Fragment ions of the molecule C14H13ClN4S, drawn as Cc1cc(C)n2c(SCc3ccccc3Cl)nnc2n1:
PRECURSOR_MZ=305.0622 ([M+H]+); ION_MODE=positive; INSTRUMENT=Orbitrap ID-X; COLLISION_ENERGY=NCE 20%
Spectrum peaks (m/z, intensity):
intense, over 30%: 305.0617 [C14H14ClN4S+]
moderate, 5 to 30%: 156.9870 [C7H6ClS+],125.0151 [C7H6Cl+]
faint, up to 5%: 269.0850 [C14H13N4S+],180.0465 [C7H8N4S+]
